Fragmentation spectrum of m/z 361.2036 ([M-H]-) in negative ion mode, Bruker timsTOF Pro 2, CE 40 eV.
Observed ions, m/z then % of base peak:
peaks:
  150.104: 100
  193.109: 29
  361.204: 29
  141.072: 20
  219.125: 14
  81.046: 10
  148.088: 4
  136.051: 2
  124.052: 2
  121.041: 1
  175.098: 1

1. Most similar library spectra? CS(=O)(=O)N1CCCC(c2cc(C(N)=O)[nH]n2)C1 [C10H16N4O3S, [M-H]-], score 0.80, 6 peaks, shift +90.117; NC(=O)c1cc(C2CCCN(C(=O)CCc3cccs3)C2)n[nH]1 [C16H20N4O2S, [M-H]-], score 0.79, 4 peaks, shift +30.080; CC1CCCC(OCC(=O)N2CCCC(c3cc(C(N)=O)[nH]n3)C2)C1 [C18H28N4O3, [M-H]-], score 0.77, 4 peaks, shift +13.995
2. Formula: C22H26N4O
3. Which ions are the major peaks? 193.109 C9H13N4O-, 150.104 C8H12N3-, 141.072 C11H9-
4. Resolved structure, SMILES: CC(Cc1ccc2ccccc2c1)NC(=O)c1c[nH]nc1C1CCCNC1
